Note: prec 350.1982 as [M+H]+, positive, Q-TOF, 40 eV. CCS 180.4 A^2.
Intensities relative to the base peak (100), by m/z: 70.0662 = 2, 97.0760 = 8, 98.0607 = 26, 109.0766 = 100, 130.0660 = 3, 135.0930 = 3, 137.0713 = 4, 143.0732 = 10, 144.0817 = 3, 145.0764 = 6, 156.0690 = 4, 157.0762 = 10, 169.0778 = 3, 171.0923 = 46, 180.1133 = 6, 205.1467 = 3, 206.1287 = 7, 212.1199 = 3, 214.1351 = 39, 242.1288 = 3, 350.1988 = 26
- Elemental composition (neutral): C20H23N5O
- SMILES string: Cc1cc(C)n(CC(=O)N2CCN(c3ccnc4ccccc34)CC2)n1
